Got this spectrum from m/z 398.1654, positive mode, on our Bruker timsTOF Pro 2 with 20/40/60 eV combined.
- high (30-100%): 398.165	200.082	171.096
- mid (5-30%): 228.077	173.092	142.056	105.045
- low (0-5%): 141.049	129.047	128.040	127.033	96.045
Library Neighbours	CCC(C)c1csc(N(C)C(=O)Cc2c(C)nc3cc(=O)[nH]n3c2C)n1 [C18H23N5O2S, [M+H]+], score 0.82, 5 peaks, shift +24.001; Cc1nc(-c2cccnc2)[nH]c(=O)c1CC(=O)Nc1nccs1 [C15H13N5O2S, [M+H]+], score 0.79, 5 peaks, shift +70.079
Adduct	[M+H]+
Neutral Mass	397.1572
Formula	C20H23N5O2S
Fragments	228.077 C12H10N3O2+, 200.082 C11H10N3O+, 171.096 C8H15N2S+, 142.056 C6H10N2S+, 105.045 C6H5N2+
Smiles	CCCc1nc(NC(=O)Cc2c(C)nc(-c3cccnc3)[nH]c2=O)sc1CC
